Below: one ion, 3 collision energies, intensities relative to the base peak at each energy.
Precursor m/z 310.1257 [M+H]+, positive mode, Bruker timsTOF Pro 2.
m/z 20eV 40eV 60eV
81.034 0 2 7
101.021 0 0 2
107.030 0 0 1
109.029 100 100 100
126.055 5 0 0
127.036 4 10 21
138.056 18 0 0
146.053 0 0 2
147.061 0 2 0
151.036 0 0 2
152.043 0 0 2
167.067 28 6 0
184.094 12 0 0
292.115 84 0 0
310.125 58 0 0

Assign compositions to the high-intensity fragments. 292.115 C16H16F2NO2+; 184.094 C10H12F2N+; 167.067 C10H9F2+; 127.036 C7H5F2+; 109.029 C6H5O2+. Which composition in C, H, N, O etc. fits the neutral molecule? C16H17F2NO3. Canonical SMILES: Cc1ccoc1C(=O)NCC(CO)Cc1ccc(F)c(F)c1.
